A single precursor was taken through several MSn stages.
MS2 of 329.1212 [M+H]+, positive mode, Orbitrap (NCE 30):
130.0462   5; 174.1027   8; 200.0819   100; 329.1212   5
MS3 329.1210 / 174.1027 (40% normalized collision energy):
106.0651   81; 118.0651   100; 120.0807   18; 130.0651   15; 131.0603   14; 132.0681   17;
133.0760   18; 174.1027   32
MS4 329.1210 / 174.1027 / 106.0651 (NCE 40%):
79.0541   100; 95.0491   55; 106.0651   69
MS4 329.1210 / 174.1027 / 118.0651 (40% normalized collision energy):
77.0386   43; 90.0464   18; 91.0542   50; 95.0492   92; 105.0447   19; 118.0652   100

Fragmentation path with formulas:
C17H15F2N4O+, minus C7H3F2NO gives C10H12N3+, minus C2H4N2 gives C8H8N+
Formula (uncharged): C17H14F2N4O
Report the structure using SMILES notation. Cn1ncc(NC(=O)Nc2ccc(F)cc2F)c1-c1ccccc1
